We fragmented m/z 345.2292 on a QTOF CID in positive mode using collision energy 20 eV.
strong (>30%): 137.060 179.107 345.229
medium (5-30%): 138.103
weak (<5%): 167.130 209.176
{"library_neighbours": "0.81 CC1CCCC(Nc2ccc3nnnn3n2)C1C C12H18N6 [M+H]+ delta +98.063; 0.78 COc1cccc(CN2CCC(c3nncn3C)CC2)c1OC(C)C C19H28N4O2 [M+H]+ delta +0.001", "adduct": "[M+H]+", "formula": "C19H28N4O2", "fragments": "179.107 C11H15O2+; 138.103 C7H12N3+; 137.060 C8H9O2+", "rdbe": "8", "smiles": "COc1cc(CNCc2nnc3n2CCCCC3)ccc1OC(C)C"}
